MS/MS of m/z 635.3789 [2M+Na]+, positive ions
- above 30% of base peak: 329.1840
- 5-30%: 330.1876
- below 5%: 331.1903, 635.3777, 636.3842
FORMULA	C17H26N2O3
FRAGMENTS	329.1840 C17H26N2NaO3+
RDBE	6
INSTRUMENT	Bruker timsTOF Pro 2
COLLISION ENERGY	stepped 20/40/60 eV
CCS	253.4
